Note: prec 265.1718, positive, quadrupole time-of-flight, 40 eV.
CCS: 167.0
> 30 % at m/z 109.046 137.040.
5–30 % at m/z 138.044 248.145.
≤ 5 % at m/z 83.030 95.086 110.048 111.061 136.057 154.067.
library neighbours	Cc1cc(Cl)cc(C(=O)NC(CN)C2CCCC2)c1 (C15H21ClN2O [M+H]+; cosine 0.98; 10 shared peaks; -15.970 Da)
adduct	[M+H]+
candidate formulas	C15H21FN2O (+2.8 ppm), C13H26FO2P (-3.5 ppm), C10H24N4O2S (+9.6 ppm); 10 CHNOPSFCl formulas within 10 ppm
formula	C15H21FN2O
neutral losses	H3N (ammonia) to 248.145
smiles	Cc1cc(F)ccc1C(=O)NC(CN)C1CCCC1
